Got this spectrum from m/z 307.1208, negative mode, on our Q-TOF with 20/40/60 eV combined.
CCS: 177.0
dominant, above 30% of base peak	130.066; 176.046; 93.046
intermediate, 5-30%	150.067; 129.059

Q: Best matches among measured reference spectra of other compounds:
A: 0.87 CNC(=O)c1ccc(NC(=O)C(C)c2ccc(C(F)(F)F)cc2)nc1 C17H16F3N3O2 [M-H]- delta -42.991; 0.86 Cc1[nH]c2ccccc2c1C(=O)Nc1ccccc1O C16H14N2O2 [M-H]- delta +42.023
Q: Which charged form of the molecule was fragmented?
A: [M-H]-
Q: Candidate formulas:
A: C10H21F4N2O2P (+1.3 ppm), C17H16N4O2 (+2.4 ppm), C9H21ClN8S (-5.7 ppm); 35 CHNOPSFCl formulas within 10 ppm
Q: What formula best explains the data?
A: C17H16N4O2
Q: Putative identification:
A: 2-[(2-methyl-1H-indol-3-yl)formamido]-N-(pyridin-2-yl)acetamide
Q: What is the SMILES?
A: Cc1[nH]c2ccccc2c1C(=O)NCC(=O)Nc1ccccn1
